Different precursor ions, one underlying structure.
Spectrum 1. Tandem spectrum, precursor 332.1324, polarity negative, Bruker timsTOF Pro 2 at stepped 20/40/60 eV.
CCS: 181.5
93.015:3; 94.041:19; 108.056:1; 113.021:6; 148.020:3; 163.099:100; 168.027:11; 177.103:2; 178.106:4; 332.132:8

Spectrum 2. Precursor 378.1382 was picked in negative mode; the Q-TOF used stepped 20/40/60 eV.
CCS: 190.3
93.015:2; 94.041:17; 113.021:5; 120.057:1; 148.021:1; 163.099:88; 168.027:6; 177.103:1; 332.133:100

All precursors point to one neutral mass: 333.1397 from 332.1324 as [M-H]-; 333.1400 from 378.1382 as [M+HCOO]-.
State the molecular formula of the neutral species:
C16H17F2N5O
MS2 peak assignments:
from the [M+HCOO]- precursor, 332.133 C16H16F2N5O-, 168.027 C8H4F2NO-, 163.099 C8H11N4-, 113.021 C6H3F2-, 94.041 C4H4N3-
Predicted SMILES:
O=C(NCc1cc(F)ccc1F)N1CCN(c2cccnn2)CC1
